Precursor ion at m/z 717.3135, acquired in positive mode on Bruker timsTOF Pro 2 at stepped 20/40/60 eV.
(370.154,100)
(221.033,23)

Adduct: [2M+Na]+
Neutral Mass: 347.1634
Formula: C21H21N3O2
Precursor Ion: C42H42N6NaO4+
Fragments: 370.154 C21H21N3NaO2+; 221.033 C11H6N2NaO2+
Smiles: CCCCc1ccc(NC(=O)c2ccc(-c3ccccn3)[nH]c2=O)cc1
